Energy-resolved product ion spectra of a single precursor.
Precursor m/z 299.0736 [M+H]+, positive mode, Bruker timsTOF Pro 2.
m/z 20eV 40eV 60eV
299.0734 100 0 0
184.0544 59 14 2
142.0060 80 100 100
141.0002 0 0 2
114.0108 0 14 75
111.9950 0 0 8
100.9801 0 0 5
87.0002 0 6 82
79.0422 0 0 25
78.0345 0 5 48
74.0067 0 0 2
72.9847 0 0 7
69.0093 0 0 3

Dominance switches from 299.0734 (C12H16ClN4OS+) to 142.0060 (C6H5ClNO+) across the collision energy range.
Q: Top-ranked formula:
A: C12H15ClN4OS
Q: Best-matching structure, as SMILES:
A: C(c1nnc(NC(=O)c2cc(Cl)cn2C)s1)C(C)C
Q: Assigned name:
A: 4-chloro-1-methyl-N-[5-(2-methylpropyl)-1,3,4-thiadiazol-2-yl]-1H-pyrrole-2-carboxamide
